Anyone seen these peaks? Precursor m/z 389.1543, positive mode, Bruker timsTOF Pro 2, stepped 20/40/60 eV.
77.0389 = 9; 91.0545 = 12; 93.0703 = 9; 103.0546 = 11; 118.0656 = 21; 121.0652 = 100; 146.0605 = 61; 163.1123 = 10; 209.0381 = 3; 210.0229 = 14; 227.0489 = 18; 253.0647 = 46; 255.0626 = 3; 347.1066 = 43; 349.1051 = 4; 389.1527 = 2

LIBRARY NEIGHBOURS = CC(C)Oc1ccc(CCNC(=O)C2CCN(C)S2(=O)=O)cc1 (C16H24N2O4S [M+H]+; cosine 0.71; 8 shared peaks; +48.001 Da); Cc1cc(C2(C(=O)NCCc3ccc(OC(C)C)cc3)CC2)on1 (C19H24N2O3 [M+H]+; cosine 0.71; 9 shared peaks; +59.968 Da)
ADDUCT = [M+H]+
CANDIDATE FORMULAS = C18H27ClFN2O2P (-3.2 ppm), C20H24N2O4S (+3.5 ppm), C10H26Cl2N10S (+7.9 ppm); 127 CHNOPSFCl formulas within 10 ppm
FORMULA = C20H24N2O4S
PRECURSOR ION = C20H25N2O4S+
FRAGMENTS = 347.1066 C17H19N2O4S+, 210.0229 C9H8NO3S+, 146.0605 C9H8NO+, 121.0652 C8H9O+, 118.0656 C8H8N+
GROUPS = lactam; sulfonamide; benzene ring
SMILES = CC(C)Oc1ccc(C(C)NS(=O)(=O)c2ccc3c(c2)C(=O)NCC3)cc1
